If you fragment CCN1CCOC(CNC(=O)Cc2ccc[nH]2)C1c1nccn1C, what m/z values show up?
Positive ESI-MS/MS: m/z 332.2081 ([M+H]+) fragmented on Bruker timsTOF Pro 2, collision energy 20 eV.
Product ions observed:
# peak_mz  I  Annotation
83.0611  5.6  C4H7N2+
126.0920  100.0  C7H12NO+
250.1554  17.8  C13H20N3O2+
332.2089  12.8  C17H26N5O2+
